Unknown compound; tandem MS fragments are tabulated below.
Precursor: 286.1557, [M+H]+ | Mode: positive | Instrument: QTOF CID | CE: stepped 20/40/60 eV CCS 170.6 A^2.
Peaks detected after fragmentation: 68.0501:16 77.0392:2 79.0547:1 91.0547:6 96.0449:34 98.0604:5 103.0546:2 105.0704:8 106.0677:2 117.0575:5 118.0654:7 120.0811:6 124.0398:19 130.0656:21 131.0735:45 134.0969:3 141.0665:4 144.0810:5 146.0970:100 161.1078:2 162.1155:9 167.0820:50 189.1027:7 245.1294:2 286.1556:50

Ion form [M+H]+; neutral M computed as 286.1557 - 1.0073 = 285.1484.
Even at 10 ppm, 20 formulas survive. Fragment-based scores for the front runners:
C13H20FN3O3 -1.6 ppm, 90%
C7H21FN7O2P +2.1 ppm, 81%
C16H19N3O2 +2.4 ppm, 99%
C9H16FN9O +7.9 ppm, 79%
C13H23N3O2S -9.4 ppm, 90%
Consensus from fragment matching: C16H19N3O2 (+2.4 ppm error, RDBE 9).
Working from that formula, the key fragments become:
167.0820 C8H11N2O2+, loss of C8H9N
162.1155 C10H14N2+, loss of C6H6NO2
146.0970 C10H12N+, loss of C6H8N2O2
131.0735 C9H9N+, loss of C7H11N2O2
130.0656 C9H8N+, loss of C7H12N2O2
124.0398 C6H6NO2+, loss of C10H14N2
105.0704 C8H9+, loss of C8H11N3O2
96.0449 C5H6NO+, loss of C11H14N2O
68.0501 C4H6N+, loss of C12H14N2O2
These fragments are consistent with 4-(2,4-dimethyl-1,3-oxazole-5-carbonyl)-1-methyl-2,3,4,5-tetrahydro-1H-1,4-benzodiazepine, C16H19N3O2 (Cc1nc(C)c(C(=O)N2CCN(C)c3ccccc3C2)o1).
